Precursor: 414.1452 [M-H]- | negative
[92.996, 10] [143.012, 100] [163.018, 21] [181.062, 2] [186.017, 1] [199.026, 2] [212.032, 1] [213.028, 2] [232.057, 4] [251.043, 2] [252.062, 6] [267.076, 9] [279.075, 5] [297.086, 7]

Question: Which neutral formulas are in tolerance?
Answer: C19H21F4N3O3 (+1.4 ppm), C16H28ClF6NS (-2.5 ppm), C23H26ClNO4 (-6.2 ppm); 148 CHNOPSFCl formulas within 10 ppm
Question: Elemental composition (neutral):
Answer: C19H21F4N3O3
Question: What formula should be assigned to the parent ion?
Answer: C19H20F4N3O3-
Question: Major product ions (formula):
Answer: 297.086 C14H12F3N2O2-; 163.018 C7H3F4-; 143.012 C7H2F3-
Question: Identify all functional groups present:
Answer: amide; benzene ring; trifluoromethyl; aryl fluoride
Question: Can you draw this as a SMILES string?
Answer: CC(C)c1noc(C(NC(=O)c2cc(C(F)(F)F)ccc2F)C2CCOCC2)n1
Question: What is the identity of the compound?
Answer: 2-fluoro-N-[(oxan-4-yl)[3-(propan-2-yl)-1,2,4-oxadiazol-5-yl]methyl]-5-(trifluoromethyl)benzamide
Question: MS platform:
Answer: Bruker timsTOF Pro 2
Question: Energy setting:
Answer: 60 eV
Question: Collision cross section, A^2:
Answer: 199.1
